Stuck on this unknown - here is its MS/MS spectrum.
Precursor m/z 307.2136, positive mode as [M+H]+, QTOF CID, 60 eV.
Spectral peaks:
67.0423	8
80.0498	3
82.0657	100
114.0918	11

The [M+H]+ assignment implies a neutral mass of 307.2136 - 1.0073 = 306.2063 Da.
formula_candidates=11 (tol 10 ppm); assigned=C16H26N4O2; error=+2.4 ppm; rdbe=6
Candidate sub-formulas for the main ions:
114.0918 C6H12NO+, loss of C10H15N3O
82.0657 C5H8N+, loss of C11H19N3O2
80.0498 C5H6N+, loss of C11H21N3O2
67.0423 C4H5N+, loss of C12H22N3O2
Substructures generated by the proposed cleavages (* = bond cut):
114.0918 *C1CC(OC)CN1C
Structure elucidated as c1cnn(CC2CCN(C(=O)C3CC(OC)CN3C)CC2)c1; its formula is C16H26N4O2.
